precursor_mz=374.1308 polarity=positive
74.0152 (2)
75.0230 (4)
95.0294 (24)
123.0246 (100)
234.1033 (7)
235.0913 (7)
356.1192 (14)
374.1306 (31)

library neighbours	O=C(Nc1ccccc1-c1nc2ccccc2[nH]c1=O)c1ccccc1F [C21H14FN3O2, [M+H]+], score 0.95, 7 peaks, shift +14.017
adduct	[M+H]+
formula	C22H16FN3O2
fragments	356.1192 C22H15FN3O+, 123.0246 C7H4FO+, 95.0294 C6H4F+
rdbe	16
smiles	Cc1ccc(NC(=O)c2cccc(F)c2)c(-c2nc3ccccc3nc2O)c1
instrument	Bruker timsTOF Pro 2
collision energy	20/40/60 eV combined
ccs	186.1
